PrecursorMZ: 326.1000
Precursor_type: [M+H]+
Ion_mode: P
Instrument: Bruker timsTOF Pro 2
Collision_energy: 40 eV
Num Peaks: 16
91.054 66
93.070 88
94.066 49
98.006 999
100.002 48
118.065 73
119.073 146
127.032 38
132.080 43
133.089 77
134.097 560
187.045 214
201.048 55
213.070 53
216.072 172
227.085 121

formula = C14H19N3O2S2
rdbe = 7
groups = aniline nitrogen, sulfonamide, benzene ring, thiazole
smiles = Cc1ccc(S(=O)(=O)N(C)Cc2nccs2)cc1N(C)C
